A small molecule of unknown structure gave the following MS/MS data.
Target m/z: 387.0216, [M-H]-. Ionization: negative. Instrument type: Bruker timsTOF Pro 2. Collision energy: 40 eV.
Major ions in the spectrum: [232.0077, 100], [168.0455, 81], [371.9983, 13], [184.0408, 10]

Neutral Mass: 388.0285
Neutral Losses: CH3 (a methyl radical) to 371.9983
Formula: C18H13ClN2O4S
Rdbe: 13
Smiles: O=S(=O)(Nc1ccc(OC)c(Cl)c1)c1ccc2c3c(cccc13)C(=O)N2
Name: N-(3-chloro-4-methoxyphenyl)-3-oxo-2-azatricyclo[6.3.1.0,4,12]dodeca-1(11),4(12),5,7,9-pentaene-9-sulfonamide
